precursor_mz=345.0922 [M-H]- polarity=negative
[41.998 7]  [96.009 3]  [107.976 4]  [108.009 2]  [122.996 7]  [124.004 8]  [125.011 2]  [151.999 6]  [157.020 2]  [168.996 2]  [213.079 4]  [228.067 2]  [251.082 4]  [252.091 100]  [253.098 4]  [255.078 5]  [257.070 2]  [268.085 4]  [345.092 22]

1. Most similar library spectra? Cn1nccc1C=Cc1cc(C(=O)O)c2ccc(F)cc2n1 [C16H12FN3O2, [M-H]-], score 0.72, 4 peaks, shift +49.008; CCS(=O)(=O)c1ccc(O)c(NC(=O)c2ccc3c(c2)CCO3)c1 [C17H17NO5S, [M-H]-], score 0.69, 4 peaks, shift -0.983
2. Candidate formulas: C16H16FN4O2P (0.0 ppm), C12H13F3N6O3 (-1.9 ppm), C17H18N2O4S (+2.2 ppm), C20H17F3S (-2.4 ppm), C20H15ClN4 (+2.8 ppm); 44 CHNOPSFCl formulas within 5 ppm
3. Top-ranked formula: C17H18N2O4S
4. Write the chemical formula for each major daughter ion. 253.098 C15H13N2O2-; 252.091 C15H12N2O2-; 251.082 C15H11N2O2-; 41.998 CNO-
5. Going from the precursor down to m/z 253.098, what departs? C2H4O2S
6. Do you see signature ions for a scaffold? 41.998 = cyanate
7. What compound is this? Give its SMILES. CCS(=O)(=O)c1c[nH]c(=O)c(C(=O)N2CCCc3ccccc32)c1
8. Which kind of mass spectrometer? Orbitrap ID-X
9. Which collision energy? NCE 45
